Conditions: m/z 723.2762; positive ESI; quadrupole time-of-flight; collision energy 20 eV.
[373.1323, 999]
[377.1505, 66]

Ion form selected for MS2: [2M+Na]+
Which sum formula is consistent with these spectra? C21H19FN2O2
Major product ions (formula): 373.1323 C21H19FN2NaO2+
